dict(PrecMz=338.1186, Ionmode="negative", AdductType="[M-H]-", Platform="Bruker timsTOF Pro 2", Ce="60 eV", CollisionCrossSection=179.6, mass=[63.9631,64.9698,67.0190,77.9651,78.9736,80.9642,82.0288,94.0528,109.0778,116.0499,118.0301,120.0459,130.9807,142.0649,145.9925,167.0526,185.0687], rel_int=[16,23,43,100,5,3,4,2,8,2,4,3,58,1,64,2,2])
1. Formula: C15H21N3O4S
2. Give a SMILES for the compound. Cc1nn(C)c(C)c1C1OCCC1CNS(=O)(=O)c1ccoc1
